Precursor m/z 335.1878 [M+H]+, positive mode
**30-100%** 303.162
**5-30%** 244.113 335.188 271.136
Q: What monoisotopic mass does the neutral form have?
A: 334.1805
Q: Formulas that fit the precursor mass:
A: C17H23FN4O2 (+0.1 ppm), C19H27ClN2O (-2.0 ppm), C20H30S2 (+4.9 ppm), C13H19FN10 (+8.1 ppm); 29 CHNOPSFCl formulas within 10 ppm
Q: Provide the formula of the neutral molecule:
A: C17H23FN4O2
Q: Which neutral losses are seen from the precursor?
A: CH4O (methanol) to 303.162
Q: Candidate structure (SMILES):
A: COC(CN1CCN(c2cc(-c3ccccc3F)n[nH]2)CC1)OC
Q: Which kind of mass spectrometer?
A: Bruker timsTOF Pro 2
Q: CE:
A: 20 eV
Q: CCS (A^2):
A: 182.6
